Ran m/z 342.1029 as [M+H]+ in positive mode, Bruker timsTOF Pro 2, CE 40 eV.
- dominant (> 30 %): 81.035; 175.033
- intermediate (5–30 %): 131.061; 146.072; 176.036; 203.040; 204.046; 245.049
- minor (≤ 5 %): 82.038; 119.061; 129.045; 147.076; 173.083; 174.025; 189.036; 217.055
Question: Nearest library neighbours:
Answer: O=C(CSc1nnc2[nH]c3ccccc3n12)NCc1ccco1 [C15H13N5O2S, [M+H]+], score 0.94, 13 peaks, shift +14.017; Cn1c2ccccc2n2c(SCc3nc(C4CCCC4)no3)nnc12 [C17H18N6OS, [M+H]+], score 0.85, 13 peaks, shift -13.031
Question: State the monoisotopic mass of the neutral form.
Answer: 341.0946
Question: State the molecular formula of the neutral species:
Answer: C16H15N5O2S
Question: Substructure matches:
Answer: amide, thioether, benzene ring, furan, imidazole
Question: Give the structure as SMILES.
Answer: Cn1c2ccccc2n2c(SCC(=O)NCc3ccco3)nnc12
